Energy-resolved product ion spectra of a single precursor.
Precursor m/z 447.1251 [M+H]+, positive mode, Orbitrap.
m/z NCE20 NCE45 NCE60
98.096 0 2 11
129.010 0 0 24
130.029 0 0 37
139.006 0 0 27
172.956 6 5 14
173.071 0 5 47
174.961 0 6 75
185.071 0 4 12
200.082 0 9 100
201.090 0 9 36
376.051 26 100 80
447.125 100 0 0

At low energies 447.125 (C21H24ClN4O3S+) dominates the spectrum; 200.082 (C11H10N3O+) does so at high energies.
1. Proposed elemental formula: C21H23ClN4O3S
2. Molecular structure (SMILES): O=c1c2ccccc2c(CNS(=O)(=O)c2cccc(Cl)c2)nn1CCN1CCCC1
